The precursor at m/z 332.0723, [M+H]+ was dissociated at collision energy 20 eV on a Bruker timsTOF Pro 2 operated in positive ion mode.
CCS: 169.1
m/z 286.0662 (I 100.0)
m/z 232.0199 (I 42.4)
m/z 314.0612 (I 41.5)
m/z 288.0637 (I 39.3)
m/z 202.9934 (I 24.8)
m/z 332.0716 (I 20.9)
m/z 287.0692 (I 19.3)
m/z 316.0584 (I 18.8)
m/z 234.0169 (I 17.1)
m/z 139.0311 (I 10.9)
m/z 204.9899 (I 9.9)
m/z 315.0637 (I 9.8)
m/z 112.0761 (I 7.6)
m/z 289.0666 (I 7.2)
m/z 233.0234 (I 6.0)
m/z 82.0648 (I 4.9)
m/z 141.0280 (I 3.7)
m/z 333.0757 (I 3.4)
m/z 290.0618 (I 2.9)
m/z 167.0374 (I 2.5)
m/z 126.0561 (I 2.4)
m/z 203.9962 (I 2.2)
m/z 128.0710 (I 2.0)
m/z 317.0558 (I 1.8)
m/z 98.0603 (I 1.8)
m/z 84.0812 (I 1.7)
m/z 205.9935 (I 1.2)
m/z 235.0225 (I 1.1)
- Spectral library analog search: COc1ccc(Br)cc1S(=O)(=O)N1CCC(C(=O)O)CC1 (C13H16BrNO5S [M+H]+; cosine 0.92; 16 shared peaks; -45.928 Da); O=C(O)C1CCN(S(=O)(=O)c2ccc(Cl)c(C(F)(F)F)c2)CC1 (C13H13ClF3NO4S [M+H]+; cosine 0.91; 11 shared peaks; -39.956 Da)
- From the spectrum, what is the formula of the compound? C14H18ClNO4S
- Assign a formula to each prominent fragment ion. 314.0612 C14H17ClNO3S+, 286.0662 C13H17ClNO2S+, 232.0199 C9H11ClNO2S+, 202.9934 C8H8ClO2S+, 139.0311 C8H8Cl+
- What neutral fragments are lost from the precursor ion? H2O (water) to 314.0612; CH2O2 (formic acid (or H2O + CO)) to 286.0662
- Propose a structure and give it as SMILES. Cc1cc(S(=O)(=O)N2CCC(C(=O)O)CC2)c(C)cc1Cl
